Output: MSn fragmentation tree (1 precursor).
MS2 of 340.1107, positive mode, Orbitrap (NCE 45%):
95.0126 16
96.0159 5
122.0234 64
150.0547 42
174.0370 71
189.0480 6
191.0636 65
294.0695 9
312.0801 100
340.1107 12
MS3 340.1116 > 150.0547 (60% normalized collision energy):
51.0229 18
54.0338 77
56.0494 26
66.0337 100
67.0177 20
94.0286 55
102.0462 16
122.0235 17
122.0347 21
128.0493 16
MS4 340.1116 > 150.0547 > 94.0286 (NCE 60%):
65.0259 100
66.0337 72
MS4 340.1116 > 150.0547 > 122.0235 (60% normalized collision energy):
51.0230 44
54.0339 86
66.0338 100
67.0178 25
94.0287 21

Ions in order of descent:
C18H18N3O2S+ -(C10H10N2S)-> C8H8NO2+ -(C3H4O)-> C5H4NO+
C18H18N3O2S+ -(C10H10N2S)-> C8H8NO2+ -(C2H4)-> C6H4NO2+
By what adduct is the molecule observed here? [M+H]+. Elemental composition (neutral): C18H17N3O2S. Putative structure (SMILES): CCOc1ccc(C(=O)NCc2cncc(-c3cccs3)c2)cn1.
